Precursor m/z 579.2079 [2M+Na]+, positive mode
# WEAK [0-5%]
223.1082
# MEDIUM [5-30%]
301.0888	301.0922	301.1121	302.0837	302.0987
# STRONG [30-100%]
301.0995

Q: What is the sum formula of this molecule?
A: C14H18N2O2S
Q: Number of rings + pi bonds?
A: 7
Q: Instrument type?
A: Bruker timsTOF Pro 2
Q: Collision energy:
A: 60 eV
Q: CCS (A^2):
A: 247.3
